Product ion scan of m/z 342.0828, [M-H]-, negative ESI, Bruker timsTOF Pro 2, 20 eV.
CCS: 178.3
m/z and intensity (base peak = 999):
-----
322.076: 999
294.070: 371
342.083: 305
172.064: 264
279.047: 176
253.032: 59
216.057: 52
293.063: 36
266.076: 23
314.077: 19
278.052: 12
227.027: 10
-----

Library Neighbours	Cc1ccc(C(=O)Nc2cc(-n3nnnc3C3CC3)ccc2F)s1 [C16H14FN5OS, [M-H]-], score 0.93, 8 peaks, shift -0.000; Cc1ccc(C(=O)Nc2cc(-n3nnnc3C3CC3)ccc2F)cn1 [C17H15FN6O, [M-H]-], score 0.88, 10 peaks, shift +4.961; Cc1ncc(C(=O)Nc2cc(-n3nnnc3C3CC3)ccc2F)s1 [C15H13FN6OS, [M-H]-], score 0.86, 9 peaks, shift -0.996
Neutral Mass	343.0903
Candidate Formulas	C16H14FN5OS (-0.7 ppm), C8H16ClF2N9S (-1.5 ppm), C21H11F2N3 (-5.9 ppm), C14H18ClN3O5 (-10.0 ppm); 81 CHNOPSFCl formulas within 10 ppm
Formula	C16H14FN5OS
Fragments	322.076 C16H12N5OS-
Smiles	Cc1ccsc1C(=O)Nc1cc(-n2nnnc2C2CC2)ccc1F
